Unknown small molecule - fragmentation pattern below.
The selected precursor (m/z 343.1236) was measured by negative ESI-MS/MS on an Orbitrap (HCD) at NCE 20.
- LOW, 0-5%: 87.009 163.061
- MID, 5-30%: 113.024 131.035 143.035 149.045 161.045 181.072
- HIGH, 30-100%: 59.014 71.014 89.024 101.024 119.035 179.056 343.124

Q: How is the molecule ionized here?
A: [M-H]-
Q: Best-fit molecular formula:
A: C12H24O11
Q: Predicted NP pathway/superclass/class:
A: Carbohydrates; Saccharides; Disaccharides
Q: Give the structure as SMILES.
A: OCC(O)C(O)C(OC1OC(CO)C(O)C(O)C1O)C(O)CO
Q: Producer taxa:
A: Helianthus annuus
